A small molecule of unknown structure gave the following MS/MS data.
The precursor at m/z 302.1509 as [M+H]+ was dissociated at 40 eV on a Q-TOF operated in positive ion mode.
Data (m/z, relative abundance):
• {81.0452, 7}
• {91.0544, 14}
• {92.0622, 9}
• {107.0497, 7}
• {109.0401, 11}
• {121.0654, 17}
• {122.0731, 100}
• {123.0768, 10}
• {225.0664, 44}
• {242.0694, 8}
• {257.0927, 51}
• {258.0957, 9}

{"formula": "C16H19N3O3", "smiles": "c1(Oc2ccc(C)cc2OC)ccc(NC(=O)NCC)cn1"}
